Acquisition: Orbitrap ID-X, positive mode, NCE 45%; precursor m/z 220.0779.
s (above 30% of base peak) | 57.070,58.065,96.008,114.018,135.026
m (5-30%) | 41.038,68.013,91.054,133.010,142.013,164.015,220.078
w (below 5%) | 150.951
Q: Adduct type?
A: [M+H]+
Q: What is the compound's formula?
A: C9H11F2NO3
Q: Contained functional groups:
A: carboxylic acid
Q: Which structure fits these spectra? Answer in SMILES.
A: O=C(O)c1oc(C(C)(C)C)nc1C(F)F
